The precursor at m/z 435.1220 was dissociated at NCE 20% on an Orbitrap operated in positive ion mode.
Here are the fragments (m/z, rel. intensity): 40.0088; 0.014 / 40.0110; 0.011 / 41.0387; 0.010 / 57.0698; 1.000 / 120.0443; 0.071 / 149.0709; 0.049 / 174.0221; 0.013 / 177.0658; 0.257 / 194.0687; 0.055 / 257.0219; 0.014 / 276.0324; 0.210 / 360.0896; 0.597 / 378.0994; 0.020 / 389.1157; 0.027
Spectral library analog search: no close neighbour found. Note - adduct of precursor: [M+H]+. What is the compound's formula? C20H22N2O7S. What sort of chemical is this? Benzenoids > Benzene and substituted derivatives > Benzoic acids and derivatives. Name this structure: Sivelestat. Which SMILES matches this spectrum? CC(C)(C)C(=O)Oc1ccc(S(=O)(=O)Nc2ccccc2C(=O)NCC(=O)O)cc1.
